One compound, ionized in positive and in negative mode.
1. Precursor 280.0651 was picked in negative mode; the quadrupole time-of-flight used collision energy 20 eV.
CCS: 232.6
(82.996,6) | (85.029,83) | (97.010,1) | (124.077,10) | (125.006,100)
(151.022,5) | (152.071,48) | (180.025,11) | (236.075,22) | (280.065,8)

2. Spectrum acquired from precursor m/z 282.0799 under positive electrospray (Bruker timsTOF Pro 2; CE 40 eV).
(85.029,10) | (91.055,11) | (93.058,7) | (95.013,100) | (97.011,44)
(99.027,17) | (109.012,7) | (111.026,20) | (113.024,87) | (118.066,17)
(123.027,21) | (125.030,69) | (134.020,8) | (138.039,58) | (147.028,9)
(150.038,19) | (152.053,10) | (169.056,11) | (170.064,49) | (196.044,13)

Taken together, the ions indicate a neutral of 281.0724 from 280.0651 as [M-H]-, 281.0726 from 282.0799 as [M+H]+.
{"formula": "C13H15NO4S", "fragments": "from the [M+H]+ precursor, 170.064 C8H12NOS+, 138.039 C7H8NS+, 125.030 C6H7NS+, 113.024 C5H5O3+, 95.013 C5H3O2+", "smiles": "c1ccsc1C1CN(C(=O)C2(C(=O)O)CC2)CCO1", "name": "1-[2-(thiophen-2-yl)morpholine-4-carbonyl]cyclopropane-1-carboxylic acid"}
